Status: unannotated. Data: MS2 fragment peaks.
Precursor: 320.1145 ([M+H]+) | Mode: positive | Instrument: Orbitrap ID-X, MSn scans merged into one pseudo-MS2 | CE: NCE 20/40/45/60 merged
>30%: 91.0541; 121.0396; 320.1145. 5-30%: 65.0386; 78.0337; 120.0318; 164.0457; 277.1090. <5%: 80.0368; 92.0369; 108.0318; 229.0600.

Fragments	229.0600 C10H7N5O2+, 164.0457 C7H6N3O2+, 91.0541 C7H7+
Formula	C17H13N5O2
Groups	benzene ring; pyridine; pyrazole; pyrimidine
Smiles	O=c1nc(Oc2cnn(Cc3ccccc3)c2)[nH]c2cnccc12
